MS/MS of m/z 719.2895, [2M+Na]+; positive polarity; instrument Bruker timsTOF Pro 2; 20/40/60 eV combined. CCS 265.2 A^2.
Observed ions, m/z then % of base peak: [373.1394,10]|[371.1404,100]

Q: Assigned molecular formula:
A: C18H24N2O3S
